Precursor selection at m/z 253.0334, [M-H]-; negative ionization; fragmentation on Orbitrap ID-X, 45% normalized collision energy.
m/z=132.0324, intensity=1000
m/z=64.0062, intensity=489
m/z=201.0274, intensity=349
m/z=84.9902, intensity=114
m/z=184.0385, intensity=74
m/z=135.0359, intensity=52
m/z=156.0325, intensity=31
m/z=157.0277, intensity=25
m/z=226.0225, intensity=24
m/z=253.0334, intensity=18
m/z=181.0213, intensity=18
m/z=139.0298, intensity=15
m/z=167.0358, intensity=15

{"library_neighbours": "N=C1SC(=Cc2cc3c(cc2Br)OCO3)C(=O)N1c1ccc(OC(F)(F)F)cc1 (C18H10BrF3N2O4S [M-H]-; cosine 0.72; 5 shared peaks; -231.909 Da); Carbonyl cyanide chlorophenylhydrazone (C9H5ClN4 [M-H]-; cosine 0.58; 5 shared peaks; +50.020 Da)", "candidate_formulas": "C8H10N6S2 (-0.6 ppm), C13H4F2N4 (+1.1 ppm), C7H11F5O2S (+2.7 ppm), C10H5F3N4O (-3.4 ppm); 14 CHNOPSFCl formulas within 5 ppm", "formula": "C10H5F3N4O", "fragments": "201.0274 C8H4F3N2O-; 184.0385 C9H4N4O-; 84.9902 CF3O-", "class": "Benzene and substituted derivatives / Phenylhydrazines", "smiles": "N#CC(C#N)=NNc1ccc(OC(F)(F)F)cc1", "name": "FCCP"}
